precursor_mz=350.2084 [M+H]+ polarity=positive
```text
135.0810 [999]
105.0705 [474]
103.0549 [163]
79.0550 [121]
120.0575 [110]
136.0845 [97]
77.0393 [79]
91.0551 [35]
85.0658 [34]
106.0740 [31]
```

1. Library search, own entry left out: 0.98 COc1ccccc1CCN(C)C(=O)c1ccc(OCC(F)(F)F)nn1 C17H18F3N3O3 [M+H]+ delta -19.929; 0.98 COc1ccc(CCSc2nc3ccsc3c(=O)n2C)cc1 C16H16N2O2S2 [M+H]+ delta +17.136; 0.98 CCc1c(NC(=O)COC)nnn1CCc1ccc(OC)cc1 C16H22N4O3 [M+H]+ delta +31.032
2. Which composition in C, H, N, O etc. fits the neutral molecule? C18H27N3O4
3. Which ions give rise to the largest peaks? 135.0810 C9H11O+; 105.0705 C8H9+; 103.0549 C8H7+; 79.0550 C6H7+; 77.0393 C6H5+
4. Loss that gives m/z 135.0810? C9H17N3O3
5. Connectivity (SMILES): COc1ccc(CCNC(=O)C(C)NC(=O)NCC2CCCO2)cc1
6. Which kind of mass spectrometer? Bruker timsTOF Pro 2
7. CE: 60 eV
8. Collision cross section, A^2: 184.2
